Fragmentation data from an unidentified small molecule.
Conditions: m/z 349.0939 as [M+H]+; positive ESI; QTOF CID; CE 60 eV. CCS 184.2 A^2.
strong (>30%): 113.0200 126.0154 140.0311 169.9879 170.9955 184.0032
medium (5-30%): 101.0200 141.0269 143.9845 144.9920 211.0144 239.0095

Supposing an [M+H]+ ion, M works out to 349.0939 - 1.0073 = 348.0866 Da.
formula_candidates=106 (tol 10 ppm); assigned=C16H14F2N4OS; error=+2.8 ppm; rdbe=11
Main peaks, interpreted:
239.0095 C10H5F2N2OS+, loss of C6H10N2
211.0144 C9H5F2N2S+, loss of C7H10N2O
126.0154 C6H2F2N+, loss of C10H13N3OS
113.0200 C6H3F2+, loss of C10H12N4OS
Proposed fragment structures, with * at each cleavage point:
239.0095 *C(=O)c1csc(Nc2cc(F)cc(F)c2)n1
211.0144 *c1csc(Nc2cc(F)cc(F)c2)n1
126.0154 *Nc1cc(F)cc(F)c1
113.0200 *c1cc(F)cc(F)c1
Answer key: N-(2-cyanocyclopentyl)-2-[(3,5-difluorophenyl)amino]-1,3-thiazole-4-carboxamide (C16H14F2N4OS); SMILES N#CC1CCCC1NC(=O)c1csc(Nc2cc(F)cc(F)c2)n1
